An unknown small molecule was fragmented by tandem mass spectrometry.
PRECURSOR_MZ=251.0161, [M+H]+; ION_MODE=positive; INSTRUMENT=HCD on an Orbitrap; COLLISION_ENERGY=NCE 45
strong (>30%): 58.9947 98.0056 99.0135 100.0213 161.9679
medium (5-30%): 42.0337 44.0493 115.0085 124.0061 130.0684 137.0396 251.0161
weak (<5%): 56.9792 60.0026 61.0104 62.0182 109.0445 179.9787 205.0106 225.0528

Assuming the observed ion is [M+H]+, M is 251.0161 - 1.0073 = 250.0088 Da.
Mass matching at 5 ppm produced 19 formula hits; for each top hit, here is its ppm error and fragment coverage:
C6H8FN4O2PS -0.6 ppm, 88%
C7H8ClFN4OS -1.3 ppm, 82%
C7H10N2O4S2 +2.5 ppm, 94%
Top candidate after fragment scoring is C7H10N2O4S2 at +2.5 ppm with RDBE 4.
Fragments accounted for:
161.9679 C4H4NO2S2+, loss of C3H7NO2
100.0213 C4H6NS+, loss of C3H5NO4S
99.0135 C4H5NS+, loss of C3H6NO4S
98.0056 C4H4NS+, loss of C3H7NO4S
44.0493 C2H6N+, loss of C5H5NO4S2
Identified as Cc1ncc(S(=O)(=O)N(C)CC(=O)O)s1 (molecular formula C7H10N2O4S2).
